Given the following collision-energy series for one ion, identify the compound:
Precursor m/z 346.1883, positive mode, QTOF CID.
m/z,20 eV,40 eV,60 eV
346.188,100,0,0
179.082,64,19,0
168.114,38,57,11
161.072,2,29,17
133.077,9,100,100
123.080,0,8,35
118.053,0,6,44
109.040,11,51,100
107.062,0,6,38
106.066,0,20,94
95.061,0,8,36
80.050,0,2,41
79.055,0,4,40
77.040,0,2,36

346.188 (C17H24N5O3+) dominates at low energy and 133.077 (C8H9N2+) at high energy.
Which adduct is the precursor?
[M+H]+
Main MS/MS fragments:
179.082 C9H11N2O2+; 168.114 C8H14N3O+; 161.072 C9H9N2O+; 133.077 C8H9N2+; 118.053 C7H6N2+; 109.040 C5H5N2O+; 107.062 C6H7N2+; 106.066 C7H8N+
Chemical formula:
C17H23N5O3
Best-matching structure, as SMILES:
Cn1cc(C2CN(C(=O)c3c[nH]nc3C3CCOCC3)CCO2)cn1
